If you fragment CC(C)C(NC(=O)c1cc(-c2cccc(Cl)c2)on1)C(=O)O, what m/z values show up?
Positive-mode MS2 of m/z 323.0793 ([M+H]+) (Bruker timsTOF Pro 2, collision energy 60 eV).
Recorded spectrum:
Tall (>30%): 138.9944 113.0396 110.9985 [C6H4Cl+] | Medium (5-30%): 114.0346 [C8H4N+] | Short (<5%): 274.9843 228.0898 [C13H12N2O2+]
CCS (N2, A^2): 203.7
